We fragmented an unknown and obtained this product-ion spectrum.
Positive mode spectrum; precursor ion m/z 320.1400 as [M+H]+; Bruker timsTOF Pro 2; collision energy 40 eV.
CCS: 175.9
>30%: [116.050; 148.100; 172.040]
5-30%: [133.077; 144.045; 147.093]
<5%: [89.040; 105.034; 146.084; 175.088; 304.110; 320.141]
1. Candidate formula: C19H17N3O2
2. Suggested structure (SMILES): CN1CCN(C(=O)c2coc(-c3ccccc3)n2)c2ccccc21
